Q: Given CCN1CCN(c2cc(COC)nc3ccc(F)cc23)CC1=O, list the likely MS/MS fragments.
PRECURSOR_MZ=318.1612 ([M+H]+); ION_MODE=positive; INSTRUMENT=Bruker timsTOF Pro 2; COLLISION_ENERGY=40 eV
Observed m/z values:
127.0871 : 461, 133.0452 : 286, 134.0411 : 283
140.0496 : 146, 158.0407 : 132, 160.0560 : 999
187.0681 : 139, 189.0835 : 150, 201.0824 : 744
203.0984 : 211, 213.0824 : 267, 215.0975 : 305
258.1407 : 900, 286.1355 : 492
Collision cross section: 176.0
